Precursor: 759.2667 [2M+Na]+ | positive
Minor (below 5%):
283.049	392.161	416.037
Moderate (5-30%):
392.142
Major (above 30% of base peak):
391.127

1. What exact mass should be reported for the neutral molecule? 368.1372
2. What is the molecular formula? C20H20N2O5
3. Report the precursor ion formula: C40H40N4NaO10+
4. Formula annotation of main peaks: 391.127 C20H20N2NaO5+
5. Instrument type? Bruker timsTOF Pro 2
6. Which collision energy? 40 eV
7. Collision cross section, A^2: 252.4
